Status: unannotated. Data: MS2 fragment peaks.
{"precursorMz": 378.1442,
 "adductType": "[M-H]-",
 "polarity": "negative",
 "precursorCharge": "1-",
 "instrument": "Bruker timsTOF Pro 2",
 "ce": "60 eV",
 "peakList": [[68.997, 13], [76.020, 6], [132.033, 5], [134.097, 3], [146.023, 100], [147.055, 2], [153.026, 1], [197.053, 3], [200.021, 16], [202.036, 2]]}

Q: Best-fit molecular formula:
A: C19H20F3N3O2
Q: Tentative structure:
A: Cc1cc(C)c(NC(=O)CN(C)C(=O)c2ccc(C(F)(F)F)nc2)c(C)c1
Q: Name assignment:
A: 2-{N-methyl-1-[6-(trifluoromethyl)pyridin-3-yl]formamido}-N-(2,4,6-trimethylphenyl)acetamide
